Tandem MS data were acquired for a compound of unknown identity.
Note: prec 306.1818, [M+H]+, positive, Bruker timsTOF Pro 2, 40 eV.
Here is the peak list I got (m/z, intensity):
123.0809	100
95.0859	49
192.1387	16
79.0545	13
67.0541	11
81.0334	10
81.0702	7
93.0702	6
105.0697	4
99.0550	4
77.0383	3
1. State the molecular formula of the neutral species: C16H23N3O3
2. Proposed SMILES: Cn1cc(OC2COCC2NC(=O)C=C2CCCCC2)cn1
